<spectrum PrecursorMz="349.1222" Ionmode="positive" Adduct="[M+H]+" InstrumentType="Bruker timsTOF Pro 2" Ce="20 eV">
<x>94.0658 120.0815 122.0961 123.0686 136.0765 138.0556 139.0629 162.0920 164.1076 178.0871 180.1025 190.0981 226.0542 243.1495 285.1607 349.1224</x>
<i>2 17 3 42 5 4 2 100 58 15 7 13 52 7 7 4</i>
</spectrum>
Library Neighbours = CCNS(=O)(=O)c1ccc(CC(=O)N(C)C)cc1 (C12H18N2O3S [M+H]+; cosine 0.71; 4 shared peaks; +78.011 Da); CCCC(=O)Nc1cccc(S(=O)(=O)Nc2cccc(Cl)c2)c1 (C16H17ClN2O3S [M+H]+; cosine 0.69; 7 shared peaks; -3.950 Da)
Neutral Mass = 348.1144
Formula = C17H20N2O4S
Precursor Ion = C17H21N2O4S+
Groups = amide, methoxy, aniline nitrogen, sulfonamide, benzene ring
Smiles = COc1cccc(NS(=O)(=O)c2c(C)cc(NC(C)=O)cc2C)c1
Name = N-{4-[(3-methoxyphenyl)sulfamoyl]-3,5-dimethylphenyl}acetamide
